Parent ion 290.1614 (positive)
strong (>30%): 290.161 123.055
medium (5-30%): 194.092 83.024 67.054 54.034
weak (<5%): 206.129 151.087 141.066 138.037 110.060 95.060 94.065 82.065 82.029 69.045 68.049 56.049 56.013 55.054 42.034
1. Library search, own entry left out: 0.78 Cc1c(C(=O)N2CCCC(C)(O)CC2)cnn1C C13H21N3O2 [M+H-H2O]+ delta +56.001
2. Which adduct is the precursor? [M+H]+
3. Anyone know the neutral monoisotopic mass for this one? 289.1539
4. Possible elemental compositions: C14H19N5O2 (+0.9 ppm), C9H22F3N5S (-2.3 ppm), C11H23ClF3N3 (+3.0 ppm), C11H20FN5O3 (-3.1 ppm), C9H20ClN9 (+3.8 ppm); 7 CHNOPSFCl formulas within 5 ppm
5. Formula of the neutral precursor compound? C14H19N5O2
6. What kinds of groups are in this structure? amide; piperidine; pyrazole
7. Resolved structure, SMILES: Cc1cc(C(=O)N2CCC(c3nc(C)no3)CC2)n(C)n1
8. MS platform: Orbitrap ID-X, MSn scans merged into one pseudo-MS2
9. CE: stepped or merged NCE 15/20/30/40/60
